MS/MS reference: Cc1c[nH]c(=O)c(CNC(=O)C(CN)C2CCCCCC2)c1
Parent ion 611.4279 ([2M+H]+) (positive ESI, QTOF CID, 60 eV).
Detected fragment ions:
{"mz_array": [306.2169, 277.1904, 139.1118, 139.0870, 122.0613], "intensity_array": [47, 53, 45, 247, 999], "ion": ["C17H28N3O2+", "C16H25N2O2+", "C9H15O+", "C7H11N2O+", "C7H8NO+"]}
CCS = 260.0
